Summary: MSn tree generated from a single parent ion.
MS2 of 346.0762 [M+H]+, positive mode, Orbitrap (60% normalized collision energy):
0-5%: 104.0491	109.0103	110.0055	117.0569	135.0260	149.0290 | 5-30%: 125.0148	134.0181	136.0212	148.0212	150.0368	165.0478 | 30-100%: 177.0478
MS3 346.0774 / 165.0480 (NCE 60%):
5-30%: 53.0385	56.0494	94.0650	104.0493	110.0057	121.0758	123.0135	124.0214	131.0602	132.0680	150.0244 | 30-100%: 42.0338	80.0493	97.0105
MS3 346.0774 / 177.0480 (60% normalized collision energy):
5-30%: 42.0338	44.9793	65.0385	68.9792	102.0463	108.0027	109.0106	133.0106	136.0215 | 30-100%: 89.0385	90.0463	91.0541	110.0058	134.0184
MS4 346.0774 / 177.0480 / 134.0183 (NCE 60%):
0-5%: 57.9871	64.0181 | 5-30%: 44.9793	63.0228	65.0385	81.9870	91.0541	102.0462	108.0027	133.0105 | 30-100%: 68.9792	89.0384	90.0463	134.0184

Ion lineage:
C17H17ClN3OS+, minus C9H8ClNO gives C8H9N2S+
C17H17ClN3OS+, minus C8H8ClNO gives C9H9N2S+, minus CH3N2 gives C8H6S+
- So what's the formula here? C17H16ClN3OS
- Proposed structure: Cn1nc(-c2cccs2)cc1CNC(=O)Cc1ccccc1Cl
